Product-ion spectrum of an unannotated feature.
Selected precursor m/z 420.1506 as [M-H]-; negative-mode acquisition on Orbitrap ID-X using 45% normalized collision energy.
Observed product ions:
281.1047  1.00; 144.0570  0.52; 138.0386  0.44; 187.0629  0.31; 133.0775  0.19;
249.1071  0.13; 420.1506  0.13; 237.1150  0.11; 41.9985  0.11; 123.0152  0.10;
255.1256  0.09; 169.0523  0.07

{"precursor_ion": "C22H22N5O2S-", "formula": "C22H23N5O2S", "name": "N-[3-(METHYLSULFANYL)PHENYL]-1-[5-(PYRIDIN-4-YL)-1H-PYRAZOLE-3-CARBONYL]PIPERIDINE-4-CARBOXAMIDE", "smiles": "CSc1cccc(NC(=O)C2CCN(C(=O)c3cc(-c4ccncc4)n[nH]3)CC2)c1"}
